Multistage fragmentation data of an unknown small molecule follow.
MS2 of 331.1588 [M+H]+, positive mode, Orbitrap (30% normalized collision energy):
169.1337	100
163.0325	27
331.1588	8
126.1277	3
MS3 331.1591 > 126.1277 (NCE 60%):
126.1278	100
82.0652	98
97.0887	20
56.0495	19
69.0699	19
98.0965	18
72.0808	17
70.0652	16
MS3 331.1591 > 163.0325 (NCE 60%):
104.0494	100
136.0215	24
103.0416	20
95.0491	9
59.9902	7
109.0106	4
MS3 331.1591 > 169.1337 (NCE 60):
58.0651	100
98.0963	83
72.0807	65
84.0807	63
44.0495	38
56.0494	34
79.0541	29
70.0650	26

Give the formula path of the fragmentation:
C17H23N4OS+ -(C9H7N3OS)-> C8H16N+
C17H23N4OS+ -(C9H16N2O)-> C8H7N2S+
C17H23N4OS+ -(C8H6N2S)-> C9H17N2O+
1. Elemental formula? C17H22N4OS
2. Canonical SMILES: C1(CNC(=O)c2nc(-c3ccccc3)ns2)CCN(CC)CC1
